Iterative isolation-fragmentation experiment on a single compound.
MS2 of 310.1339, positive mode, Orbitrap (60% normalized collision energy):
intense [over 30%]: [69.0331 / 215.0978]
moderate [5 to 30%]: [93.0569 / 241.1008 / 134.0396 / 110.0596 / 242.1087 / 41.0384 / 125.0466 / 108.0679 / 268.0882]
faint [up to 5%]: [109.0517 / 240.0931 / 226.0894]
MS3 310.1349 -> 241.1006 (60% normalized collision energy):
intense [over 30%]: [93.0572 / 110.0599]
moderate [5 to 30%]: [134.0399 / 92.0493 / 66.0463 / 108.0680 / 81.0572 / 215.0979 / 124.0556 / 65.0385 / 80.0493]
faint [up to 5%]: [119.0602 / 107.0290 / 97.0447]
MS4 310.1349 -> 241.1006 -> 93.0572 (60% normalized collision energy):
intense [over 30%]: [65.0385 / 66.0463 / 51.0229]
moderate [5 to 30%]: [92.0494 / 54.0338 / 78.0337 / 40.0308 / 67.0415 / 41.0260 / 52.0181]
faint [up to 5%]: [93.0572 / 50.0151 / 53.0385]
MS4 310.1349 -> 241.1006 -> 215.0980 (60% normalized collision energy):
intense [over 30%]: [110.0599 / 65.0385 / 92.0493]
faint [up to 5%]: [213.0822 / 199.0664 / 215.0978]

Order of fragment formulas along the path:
C18H17FN3O+ -(C4H5O)-> C14H12FN3+ -(CN)-> C13H12FN2+
adduct	[M+H]+
formula	C18H16FN3O
class	Azoles / Imidazoles
smiles	Cc1ccn2c(NC(=O)C3CC3)c(-c3ccc(F)cc3)nc2c1
name	N-[2-(4-fluorophenyl)-7-methylimidazo[1,2-a]pyridin-3-yl]cyclopropanecarboxamide
